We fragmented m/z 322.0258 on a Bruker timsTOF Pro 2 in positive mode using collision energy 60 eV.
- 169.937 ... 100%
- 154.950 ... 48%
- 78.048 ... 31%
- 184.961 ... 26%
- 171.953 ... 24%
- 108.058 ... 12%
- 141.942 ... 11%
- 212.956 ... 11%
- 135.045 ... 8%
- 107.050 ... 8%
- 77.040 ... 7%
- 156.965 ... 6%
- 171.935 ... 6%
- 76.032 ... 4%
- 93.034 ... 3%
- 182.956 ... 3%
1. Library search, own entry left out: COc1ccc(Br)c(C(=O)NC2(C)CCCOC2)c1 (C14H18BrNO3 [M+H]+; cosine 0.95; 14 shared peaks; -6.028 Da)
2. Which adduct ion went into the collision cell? [M+H]+
3. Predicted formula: C12H14BrF2NO2
4. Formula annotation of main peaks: 212.956 C8H6BrO2+, 135.045 C8H7O2+
5. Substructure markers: 135.045 = methylenedioxybenzyl or methoxybenzoyl
6. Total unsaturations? 5
7. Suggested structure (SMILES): CCC(NC(=O)c1cc(OC)ccc1Br)C(F)F
